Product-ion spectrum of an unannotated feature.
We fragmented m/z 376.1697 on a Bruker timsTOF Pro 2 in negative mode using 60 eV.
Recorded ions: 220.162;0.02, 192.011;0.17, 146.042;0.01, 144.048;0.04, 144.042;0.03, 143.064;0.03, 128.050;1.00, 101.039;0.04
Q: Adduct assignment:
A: [M-H]-
Q: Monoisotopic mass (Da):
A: 377.1773
Q: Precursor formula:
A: C19H26N3O3S-
Q: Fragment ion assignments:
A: 192.011 C9H6NO2S-; 144.048 C6H10NOS-; 128.050 C9H6N-
Q: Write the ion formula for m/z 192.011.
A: C9H6NO2S-
Q: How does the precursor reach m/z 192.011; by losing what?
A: C10H20N2O
Q: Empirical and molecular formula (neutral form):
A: C19H27N3O3S
Q: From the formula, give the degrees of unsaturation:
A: 8
Q: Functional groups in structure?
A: tertiary amine, sulfonamide, benzene ring, pyridine, morpholine
Q: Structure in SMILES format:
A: O=S(=O)(NCC(CC(C)C)N1CCOCC1)c1cccc2cnccc12
